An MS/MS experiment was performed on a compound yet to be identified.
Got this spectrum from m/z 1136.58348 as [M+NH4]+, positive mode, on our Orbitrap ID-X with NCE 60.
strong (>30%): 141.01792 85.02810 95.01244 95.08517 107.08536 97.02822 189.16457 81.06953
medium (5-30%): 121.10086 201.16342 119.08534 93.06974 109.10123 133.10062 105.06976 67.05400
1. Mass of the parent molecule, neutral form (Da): 1118.5509
2. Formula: C54H86O24
3. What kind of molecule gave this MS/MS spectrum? Prenol lipids / Terpene glycosides
4. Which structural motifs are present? carboxylic acid; ester; alcohol; glycoside
5. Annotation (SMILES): C1CC2C(C)(C)C(OC3OC(C(=O)O)C(OC4OC(CO)C(O)C(O)C4O)C(OC4OC(CO)C(O)C(O)C4O)C3O)CCC2(C)C2CC=C3C4CC(C)(C)CCC4(C(=O)OC4OC(CO)C(O)C(O)C4O)CCC3(C)C12C
